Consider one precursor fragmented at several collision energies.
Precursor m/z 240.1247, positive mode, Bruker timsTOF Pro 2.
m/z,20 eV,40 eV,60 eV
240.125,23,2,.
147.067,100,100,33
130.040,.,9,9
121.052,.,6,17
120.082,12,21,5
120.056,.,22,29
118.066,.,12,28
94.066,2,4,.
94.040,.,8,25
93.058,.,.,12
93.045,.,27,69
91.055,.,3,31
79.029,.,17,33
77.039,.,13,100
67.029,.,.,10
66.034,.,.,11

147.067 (C7H7N4+) is most intense at low collision energy but is overtaken by 77.039 (C6H5+) at high collision energy.
{"adduct": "[M+H]+", "fragments": "147.067 C7H7N4+; 121.052 C5H5N4+; 120.082 C8H10N+; 120.056 C6H6N3+; 118.066 C8H8N+; 94.040 C4H4N3+; 93.058 C6H7N+; 93.045 C5H5N2+", "formula": "C13H13N5", "smiles": "N#Cc1nccnc1NCCNc1ccccc1", "name": "3-{[2-(phenylamino)ethyl]amino}pyrazine-2-carbonitrile"}
